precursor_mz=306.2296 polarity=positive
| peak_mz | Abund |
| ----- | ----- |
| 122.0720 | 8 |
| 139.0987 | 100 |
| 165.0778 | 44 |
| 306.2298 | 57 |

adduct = [M+H]+
formula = C16H27N5O
smiles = CC(C)CC1(CNC(=O)NCc2nnc3n2CCC3)CCC1
name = 3-{[1-(2-methylpropyl)cyclobutyl]methyl}-1-({5H,6H,7H-pyrrolo[2,1-c][1,2,4]triazol-3-yl}methyl)urea
instrument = Bruker timsTOF Pro 2
collision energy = 20 eV
ccs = 183.3
